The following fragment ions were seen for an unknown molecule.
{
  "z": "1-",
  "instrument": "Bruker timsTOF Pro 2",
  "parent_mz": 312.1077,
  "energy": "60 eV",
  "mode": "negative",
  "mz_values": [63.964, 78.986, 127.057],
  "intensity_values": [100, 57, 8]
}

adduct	[M-H]-
formula	C15H20FNO3S
smiles	CS(=O)(=O)CCCNC(=O)C1(c2ccc(F)cc2)CCC1
